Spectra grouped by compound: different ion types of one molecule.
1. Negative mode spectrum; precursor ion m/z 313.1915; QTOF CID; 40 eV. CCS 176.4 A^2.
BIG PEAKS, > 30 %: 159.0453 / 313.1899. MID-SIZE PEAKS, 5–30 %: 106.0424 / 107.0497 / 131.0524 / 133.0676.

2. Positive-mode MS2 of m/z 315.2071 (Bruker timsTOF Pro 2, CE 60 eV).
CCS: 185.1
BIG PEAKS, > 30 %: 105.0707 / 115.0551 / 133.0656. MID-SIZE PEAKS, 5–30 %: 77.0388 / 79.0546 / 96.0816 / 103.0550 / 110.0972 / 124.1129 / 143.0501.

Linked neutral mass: 314.1988 from 313.1915 as [M-H]-, 314.1998 from 315.2071 as [M+H]+
FORMULA: C19H26N2O2
FRAGMENTS: from the [M+H]+ precursor, 133.0656 C9H9O+, 115.0551 C9H7+, 105.0707 C8H9+, 103.0550 C8H7+, 79.0546 C6H7+
SMILES: CN1CCC2(CC1)CCN(C(=O)C1CC1c1cccc(O)c1)C2
NAME: rac-3-[(1R,2R)-2-{8-methyl-2,8-diazaspiro[4.5]decane-2-carbonyl}cyclopropyl]phenol
